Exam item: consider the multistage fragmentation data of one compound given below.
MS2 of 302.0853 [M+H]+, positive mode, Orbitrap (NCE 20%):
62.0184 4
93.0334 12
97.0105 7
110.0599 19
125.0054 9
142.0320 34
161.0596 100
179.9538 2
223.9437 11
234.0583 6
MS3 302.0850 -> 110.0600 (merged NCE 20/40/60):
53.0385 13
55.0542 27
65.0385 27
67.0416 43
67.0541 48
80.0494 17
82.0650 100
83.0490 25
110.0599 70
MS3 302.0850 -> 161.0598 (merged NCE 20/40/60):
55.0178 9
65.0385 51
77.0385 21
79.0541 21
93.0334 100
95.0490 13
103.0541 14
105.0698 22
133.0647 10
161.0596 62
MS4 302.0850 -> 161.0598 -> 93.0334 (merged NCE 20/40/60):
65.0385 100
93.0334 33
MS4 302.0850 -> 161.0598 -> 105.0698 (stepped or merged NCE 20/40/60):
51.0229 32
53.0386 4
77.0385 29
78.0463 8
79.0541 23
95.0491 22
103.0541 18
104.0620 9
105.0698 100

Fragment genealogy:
C16H16NO3S+ -(C10H8O2S)-> C6H8NO+
C16H16NO3S+ -(C6H7NOS)-> C10H9O2+ -(C4H4O)-> C6H5O+
C16H16NO3S+ -(C6H7NOS)-> C10H9O2+ -(C2O2)-> C8H9+
Formula	C16H15NO3S
Smiles	O=C(Cc1ccsc1)NCC(c1ccco1)c1ccco1
